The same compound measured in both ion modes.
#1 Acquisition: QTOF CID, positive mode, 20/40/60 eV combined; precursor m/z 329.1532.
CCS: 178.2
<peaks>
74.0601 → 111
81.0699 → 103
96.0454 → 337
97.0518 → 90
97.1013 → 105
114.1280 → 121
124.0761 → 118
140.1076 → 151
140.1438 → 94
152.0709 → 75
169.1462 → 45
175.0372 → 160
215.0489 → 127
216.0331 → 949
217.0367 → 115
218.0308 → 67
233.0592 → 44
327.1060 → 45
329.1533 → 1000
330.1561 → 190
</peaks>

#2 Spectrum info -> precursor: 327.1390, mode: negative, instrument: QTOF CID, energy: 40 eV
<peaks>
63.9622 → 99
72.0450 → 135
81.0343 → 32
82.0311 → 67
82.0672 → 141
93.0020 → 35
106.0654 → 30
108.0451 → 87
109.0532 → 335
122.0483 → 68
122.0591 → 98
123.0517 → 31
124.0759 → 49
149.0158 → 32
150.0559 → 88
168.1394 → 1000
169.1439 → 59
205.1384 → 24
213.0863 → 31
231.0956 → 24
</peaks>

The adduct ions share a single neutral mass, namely 328.1459 from 329.1532 as [M+H]+, 328.1463 from 327.1390 as [M-H]-.
Formula	C15H24N2O4S
Fragments	from the [M+H]+ precursor, 216.0331 C8H10NO4S+; 215.0489 C8H11N2O3S+; 140.1076 C8H14NO+; 114.1280 C7H16N+; 96.0454 C5H6NO+
Smiles	O=S(=O)(Cc1cc(C)on1)C(C)C(=O)NCC1CCCCC1
